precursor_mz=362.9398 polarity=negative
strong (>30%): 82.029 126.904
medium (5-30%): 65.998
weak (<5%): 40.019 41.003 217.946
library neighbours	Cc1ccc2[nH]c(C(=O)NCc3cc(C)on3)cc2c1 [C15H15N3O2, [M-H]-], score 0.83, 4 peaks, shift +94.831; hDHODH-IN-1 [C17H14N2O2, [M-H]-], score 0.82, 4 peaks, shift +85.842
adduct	[M+Cl]-
formula	C11H9IN2O2
fragments	82.029 C4H4NO-, 65.998 C3NO-
rdbe	8
smiles	Cc1oncc1C(=O)Nc1ccc(I)cc1
instrument	Orbitrap ID-X
collision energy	60% (normalized)
